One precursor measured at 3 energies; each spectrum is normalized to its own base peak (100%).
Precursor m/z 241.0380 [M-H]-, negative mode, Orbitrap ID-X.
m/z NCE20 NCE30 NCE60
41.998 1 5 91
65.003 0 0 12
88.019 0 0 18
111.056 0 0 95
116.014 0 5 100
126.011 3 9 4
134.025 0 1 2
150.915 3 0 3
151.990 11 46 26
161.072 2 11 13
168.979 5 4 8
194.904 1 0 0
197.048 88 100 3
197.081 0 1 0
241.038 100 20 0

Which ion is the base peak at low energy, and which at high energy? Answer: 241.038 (C10H10ClN2O3-) and 116.014 (C7H2NO-), respectively.
Fragments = 197.048 C9H10ClN2O-, 161.072 C9H9N2O-, 151.990 C7H3ClNO-, 116.014 C7H2NO-, 88.019 C6H2N-, 41.998 CNO-
Formula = C10H11ClN2O3
Smiles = C(=O)(O)c1ccc(NC(=O)N(C)C)cc1Cl
